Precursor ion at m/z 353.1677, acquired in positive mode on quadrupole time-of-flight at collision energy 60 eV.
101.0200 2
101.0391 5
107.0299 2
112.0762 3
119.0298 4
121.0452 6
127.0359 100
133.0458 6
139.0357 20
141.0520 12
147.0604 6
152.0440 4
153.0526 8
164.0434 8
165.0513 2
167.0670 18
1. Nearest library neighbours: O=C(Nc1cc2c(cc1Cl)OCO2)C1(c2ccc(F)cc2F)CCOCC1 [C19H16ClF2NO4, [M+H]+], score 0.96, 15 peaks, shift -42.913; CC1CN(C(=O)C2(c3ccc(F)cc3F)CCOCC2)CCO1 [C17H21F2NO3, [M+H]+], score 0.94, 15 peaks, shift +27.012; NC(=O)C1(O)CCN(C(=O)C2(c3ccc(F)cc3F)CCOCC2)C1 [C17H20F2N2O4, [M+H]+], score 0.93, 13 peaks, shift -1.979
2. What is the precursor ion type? [M+H]+
3. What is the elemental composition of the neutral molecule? C18H22F2N2O3
4. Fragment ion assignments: 167.0670 C10H9F2+, 164.0434 C10H6F2+, 153.0526 C9H7F2+, 147.0604 C10H8F+, 141.0520 C8H7F2+, 139.0357 C8H5F2+, 127.0359 C7H5F2+, 121.0452 C8H6F+
5. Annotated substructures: amide, lactam, benzene ring, aryl fluoride
6. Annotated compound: 4-(2,4-difluorophenyl)-N-(2-methyl-6-oxopiperidin-3-yl)oxane-4-carboxamide
7. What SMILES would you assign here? CC1NC(=O)CCC1NC(=O)C1(c2ccc(F)cc2F)CCOCC1
